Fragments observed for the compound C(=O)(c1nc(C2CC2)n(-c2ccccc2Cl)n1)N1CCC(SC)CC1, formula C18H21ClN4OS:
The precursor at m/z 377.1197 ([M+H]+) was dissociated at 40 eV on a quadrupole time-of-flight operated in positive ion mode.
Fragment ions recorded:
strong (>30%): 246.043 [C12H9ClN3O+]
medium (5-30%): 151.006 264.054
weak (<5%): 179.001 329.117 [C17H18ClN4O+]
Collision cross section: 191.2
